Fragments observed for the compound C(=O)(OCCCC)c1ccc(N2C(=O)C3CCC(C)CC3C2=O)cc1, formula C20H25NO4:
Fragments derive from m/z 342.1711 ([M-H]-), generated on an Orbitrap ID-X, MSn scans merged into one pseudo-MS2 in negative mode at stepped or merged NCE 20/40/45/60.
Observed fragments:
{342.1708 / 0.62 C20H24NO4-; 314.1755 / 0.21 C19H24NO3-; 258.1128 / 0.05 C15H16NO3-; 214.1237 / 0.02 C14H16NO-; 213.1157 / 0.05 C14H15NO-; 192.1027 / 1.00 C11H14NO2-; 136.0404 / 0.08 C7H6NO2-; 135.0325 / 0.61 C7H5NO2-; 92.0506 / 0.08 C6H6N-; 91.0427 / 0.84 C6H5N-; 71.0501 / 0.04 C4H7O-; 41.9981 / 0.08 CNO-}
